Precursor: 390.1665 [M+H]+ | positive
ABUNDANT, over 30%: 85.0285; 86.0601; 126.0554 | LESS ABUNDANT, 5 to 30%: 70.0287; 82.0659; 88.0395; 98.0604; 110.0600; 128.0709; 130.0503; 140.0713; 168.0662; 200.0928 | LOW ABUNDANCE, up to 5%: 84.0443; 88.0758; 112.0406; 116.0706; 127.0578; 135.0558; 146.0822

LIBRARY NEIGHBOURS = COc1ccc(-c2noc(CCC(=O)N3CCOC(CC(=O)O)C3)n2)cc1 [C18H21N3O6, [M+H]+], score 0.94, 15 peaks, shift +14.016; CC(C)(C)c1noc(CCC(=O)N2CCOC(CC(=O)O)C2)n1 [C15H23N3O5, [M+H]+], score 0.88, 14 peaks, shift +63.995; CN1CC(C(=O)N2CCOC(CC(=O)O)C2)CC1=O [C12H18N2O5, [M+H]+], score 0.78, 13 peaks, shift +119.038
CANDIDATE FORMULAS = C19H23N3O6 (+1.4 ppm), C18H18F3N7 (+4.2 ppm), C9H21F6N7O3 (-4.6 ppm), C14H29F2N3O3S2 (-6.7 ppm); 100 CHNOPSFCl formulas within 10 ppm
FORMULA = C19H23N3O6
SMILES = CCOc1ccc(-c2noc(CCC(=O)N3CCOC(CC(=O)O)C3)n2)cc1
INSTRUMENT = Bruker timsTOF Pro 2
COLLISION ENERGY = 60 eV
CCS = 199.3
